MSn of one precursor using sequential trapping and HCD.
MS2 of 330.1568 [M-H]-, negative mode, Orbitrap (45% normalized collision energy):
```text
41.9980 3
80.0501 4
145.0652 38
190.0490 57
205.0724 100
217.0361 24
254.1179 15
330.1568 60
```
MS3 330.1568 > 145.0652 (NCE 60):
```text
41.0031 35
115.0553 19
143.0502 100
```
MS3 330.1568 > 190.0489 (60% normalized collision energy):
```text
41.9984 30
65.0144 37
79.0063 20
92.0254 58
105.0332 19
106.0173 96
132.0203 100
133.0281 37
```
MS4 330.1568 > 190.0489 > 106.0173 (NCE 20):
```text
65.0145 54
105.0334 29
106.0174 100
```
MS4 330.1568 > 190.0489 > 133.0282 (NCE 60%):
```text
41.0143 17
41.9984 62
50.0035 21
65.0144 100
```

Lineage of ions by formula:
C16H20N5O3- -(C8H14NO)-> C8H6N4O2- -(C2H3NO)-> C6H3N3O-
formula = C16H21N5O3
smiles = Cn1c(=O)c2cc(NC(=O)CCC3CCNC3)cnc2n(C)c1=O
name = N-{1,3-dimethyl-2,4-dioxo-1H,2H,3H,4H-pyrido[2,3-d]pyrimidin-6-yl}-3-(pyrrolidin-3-yl)propanamide
